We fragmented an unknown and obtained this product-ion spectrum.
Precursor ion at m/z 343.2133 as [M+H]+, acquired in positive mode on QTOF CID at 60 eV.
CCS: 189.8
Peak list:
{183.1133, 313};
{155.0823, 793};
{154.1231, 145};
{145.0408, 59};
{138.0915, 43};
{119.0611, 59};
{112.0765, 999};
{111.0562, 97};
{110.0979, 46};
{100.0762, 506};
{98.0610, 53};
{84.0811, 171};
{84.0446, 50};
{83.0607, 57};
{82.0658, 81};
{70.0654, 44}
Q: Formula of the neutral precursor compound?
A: C19H26N4O2
Q: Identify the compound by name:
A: 3-(1H-1,3-benzodiazol-1-yl)-1-[3-methyl-4-(morpholin-4-yl)pyrrolidin-1-yl]propan-1-one
Q: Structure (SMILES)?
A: CC1CN(C(=O)CCn2cnc3ccccc32)CC1N1CCOCC1
